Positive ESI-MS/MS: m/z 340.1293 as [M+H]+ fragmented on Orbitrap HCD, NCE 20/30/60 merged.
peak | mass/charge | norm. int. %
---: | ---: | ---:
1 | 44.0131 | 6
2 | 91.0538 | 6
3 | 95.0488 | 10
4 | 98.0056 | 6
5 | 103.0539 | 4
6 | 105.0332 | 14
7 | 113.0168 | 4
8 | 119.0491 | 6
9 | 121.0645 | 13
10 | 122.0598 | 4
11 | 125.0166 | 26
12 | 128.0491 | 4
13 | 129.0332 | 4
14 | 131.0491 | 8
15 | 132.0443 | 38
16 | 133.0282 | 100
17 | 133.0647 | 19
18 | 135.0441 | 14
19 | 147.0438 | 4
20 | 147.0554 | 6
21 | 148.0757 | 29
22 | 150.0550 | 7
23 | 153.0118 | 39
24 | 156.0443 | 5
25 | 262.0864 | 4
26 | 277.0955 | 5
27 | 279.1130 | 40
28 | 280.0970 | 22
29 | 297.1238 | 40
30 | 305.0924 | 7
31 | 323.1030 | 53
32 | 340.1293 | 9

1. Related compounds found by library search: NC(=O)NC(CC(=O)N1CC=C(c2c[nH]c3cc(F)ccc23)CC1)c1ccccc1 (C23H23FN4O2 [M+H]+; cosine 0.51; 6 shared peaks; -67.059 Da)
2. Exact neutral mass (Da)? 339.1219
3. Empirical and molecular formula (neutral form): C18H17N3O4
4. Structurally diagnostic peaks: 105.0332 = benzoyl
5. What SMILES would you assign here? c12ccccc1C(CC(=NNC(N)=O)c1ccc(OC)cc1)OC2=O
